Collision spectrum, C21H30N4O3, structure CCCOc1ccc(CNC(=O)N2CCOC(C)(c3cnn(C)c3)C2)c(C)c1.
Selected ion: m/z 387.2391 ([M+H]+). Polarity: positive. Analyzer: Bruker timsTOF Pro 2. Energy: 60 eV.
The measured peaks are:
77.0392 [8] (C6H5+)
83.0605 [2] (C4H7N2+)
91.0547 [6] (C7H7+)
103.0546 [2] (C8H7+)
109.0401 [23] (C5H5N2O+)
111.0559 [4] (C5H7N2O+)
121.0653 [100] (C8H9O+)
